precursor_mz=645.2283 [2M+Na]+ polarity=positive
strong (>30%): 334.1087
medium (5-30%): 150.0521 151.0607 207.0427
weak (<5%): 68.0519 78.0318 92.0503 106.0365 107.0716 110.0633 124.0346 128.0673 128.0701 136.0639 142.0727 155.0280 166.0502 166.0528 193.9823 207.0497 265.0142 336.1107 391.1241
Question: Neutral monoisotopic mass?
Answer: 311.1191
Question: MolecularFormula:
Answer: C15H21NO4S
Question: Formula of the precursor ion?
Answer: C30H42N2NaO8S2+
Question: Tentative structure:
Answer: Cc1cc(C)c(S(=O)(=O)N(CCC(=O)O)C2CC2)c(C)c1
Question: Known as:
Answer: 3-(N-cyclopropyl-2,4,6-trimethylbenzenesulfonamido)propanoic acid
Question: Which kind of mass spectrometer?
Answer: Bruker timsTOF Pro 2
Question: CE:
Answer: 60 eV
Question: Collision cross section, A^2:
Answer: 243.5
